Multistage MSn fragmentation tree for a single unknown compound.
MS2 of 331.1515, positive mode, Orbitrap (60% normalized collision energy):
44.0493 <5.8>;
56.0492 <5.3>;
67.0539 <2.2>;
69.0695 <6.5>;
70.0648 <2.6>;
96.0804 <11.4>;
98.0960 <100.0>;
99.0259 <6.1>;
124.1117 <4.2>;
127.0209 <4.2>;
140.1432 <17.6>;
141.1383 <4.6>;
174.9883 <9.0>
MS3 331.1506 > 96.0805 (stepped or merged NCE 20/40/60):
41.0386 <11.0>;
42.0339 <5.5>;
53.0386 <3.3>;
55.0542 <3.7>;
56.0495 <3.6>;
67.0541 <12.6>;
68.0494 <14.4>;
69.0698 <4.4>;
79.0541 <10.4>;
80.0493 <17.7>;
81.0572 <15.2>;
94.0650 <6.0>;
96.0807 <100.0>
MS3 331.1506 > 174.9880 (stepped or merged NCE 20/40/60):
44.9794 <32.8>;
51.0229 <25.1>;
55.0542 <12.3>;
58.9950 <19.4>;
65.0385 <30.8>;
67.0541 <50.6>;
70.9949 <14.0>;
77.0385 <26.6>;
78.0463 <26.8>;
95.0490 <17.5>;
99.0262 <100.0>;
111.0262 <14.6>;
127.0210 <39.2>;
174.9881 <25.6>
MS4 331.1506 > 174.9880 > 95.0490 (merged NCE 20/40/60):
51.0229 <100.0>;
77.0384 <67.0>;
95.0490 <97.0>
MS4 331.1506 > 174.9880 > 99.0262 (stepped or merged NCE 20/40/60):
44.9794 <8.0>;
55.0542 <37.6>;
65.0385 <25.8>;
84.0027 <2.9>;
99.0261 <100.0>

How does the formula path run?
C15H27N2O2S2+ -(C9H17NO2S2)-> C6H10N+
C15H27N2O2S2+ -(C9H20N2)-> C6H7O2S2+ -(CO2S)-> C5H7S+
adduct: [M+H]+
formula: C15H26N2O2S2
smiles: CCc1ccc(S(=O)(=O)NCC2CCN(C(C)C)CC2)s1
